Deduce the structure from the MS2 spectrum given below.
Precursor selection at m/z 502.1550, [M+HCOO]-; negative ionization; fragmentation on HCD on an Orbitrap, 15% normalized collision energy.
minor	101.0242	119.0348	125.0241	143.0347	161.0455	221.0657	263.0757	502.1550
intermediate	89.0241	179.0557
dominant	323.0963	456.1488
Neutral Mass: 457.1584
Precursor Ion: C21H28NO13-
Fragments: 456.1488 C20H26NO11-, 323.0963 C12H19O10-, 179.0557 C6H11O6-
Neutral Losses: CH2O2 (formic acid from the adduct) to 456.1488
Formula: C20H27NO11
Rdbe: 8
Class: Organooxygen compounds / Carbohydrates and carbohydrate conjugates
Np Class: Amino acids and Peptides / Amino acid glycosides
Groups: alcohol; nitrile; glycoside; benzene ring
Smiles: N#CC(OC1OC(COC2OC(CO)C(O)C(O)C2O)C(O)C(O)C1O)c1ccccc1
